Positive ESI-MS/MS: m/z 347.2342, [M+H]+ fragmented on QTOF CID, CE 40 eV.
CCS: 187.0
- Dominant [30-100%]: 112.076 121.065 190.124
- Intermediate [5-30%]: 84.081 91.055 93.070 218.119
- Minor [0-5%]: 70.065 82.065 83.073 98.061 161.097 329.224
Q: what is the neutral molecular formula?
C20H30N2O3
Structure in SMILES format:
C1(O)(CNCc2ccccc2OCC(=O)N2CCCC2)CCCCC1
